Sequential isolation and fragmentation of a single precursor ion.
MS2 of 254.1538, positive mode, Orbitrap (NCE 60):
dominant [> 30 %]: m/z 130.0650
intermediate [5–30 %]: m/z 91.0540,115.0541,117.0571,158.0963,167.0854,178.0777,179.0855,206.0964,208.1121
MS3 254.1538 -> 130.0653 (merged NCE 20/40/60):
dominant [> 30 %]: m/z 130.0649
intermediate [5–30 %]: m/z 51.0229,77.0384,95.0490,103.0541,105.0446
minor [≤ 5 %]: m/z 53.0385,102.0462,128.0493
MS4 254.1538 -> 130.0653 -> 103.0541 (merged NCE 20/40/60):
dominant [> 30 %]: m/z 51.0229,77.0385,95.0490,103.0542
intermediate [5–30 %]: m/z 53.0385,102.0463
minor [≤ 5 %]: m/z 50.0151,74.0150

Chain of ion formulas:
C17H20NO+ -(C8H12O)-> C9H8N+ -(CHN)-> C8H7+
adduct	[M+H]+
formula	C17H19NO
smiles	OC(c1ccccc1)(c1ccccc1)C1CCCN1
